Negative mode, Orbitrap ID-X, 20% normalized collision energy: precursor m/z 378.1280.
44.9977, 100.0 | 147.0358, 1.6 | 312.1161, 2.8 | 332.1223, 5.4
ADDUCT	[M+HCOO]-
NEUTRAL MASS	333.1300
FORMULA	C14H18F3N3O3
PRECURSOR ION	C15H19F3N3O5-
RDBE	6
SMILES	c1ccnc(OCC(F)(F)F)c1CNC(=O)N1CCCC(O)C1
